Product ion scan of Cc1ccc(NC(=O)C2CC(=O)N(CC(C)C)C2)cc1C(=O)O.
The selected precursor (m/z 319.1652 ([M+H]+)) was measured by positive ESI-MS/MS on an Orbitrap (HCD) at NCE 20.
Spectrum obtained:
TALL [> 30 %] | 86.096, 319.165
MEDIUM [5–30 %] | 134.060, 301.155, 84.081
SHORT [≤ 5 %] | 234.076
